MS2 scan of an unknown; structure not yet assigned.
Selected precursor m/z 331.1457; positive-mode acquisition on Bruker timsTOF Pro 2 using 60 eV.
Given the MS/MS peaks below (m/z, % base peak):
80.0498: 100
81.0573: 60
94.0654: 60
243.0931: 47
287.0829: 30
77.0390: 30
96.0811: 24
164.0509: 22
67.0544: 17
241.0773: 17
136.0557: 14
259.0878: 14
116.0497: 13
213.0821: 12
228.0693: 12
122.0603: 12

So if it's [M+H]+, the molecule itself is 331.1457 - 1.0073 = 330.1384 Da.
Mass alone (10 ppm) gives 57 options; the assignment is C18H19FN2O3, error +1.4 ppm, RDBE 10.
Fragment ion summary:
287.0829 C15H12FN2O3+, loss of C3H8
259.0878 C14H12FN2O2+, loss of C4H8O
243.0931 C14H12FN2O+, loss of C4H8O2
241.0773 C14H10FN2O+, loss of C4H10O2
228.0693 C13H9FN2O+, loss of C5H11O2
213.0821 C13H10FN2+, loss of C5H10O3
77.0390 C6H5+, loss of C12H15FN2O3; phenyl
Q: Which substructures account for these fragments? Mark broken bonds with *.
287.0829 *c1nc(C=Cc2ccc(OCC)c(F)c2)ncc1C(=O)O
243.0931 *c1cnc(C=Cc2ccc(OCC)c(F)c2)nc1*
241.0773 *c1cnc(C=Cc2ccc(OCC)c(F)c2)nc1*
Candidate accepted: CCOc1ccc(C=Cc2ncc(C(=O)O)c(C(C)C)n2)cc1F, C18H19FN2O3.
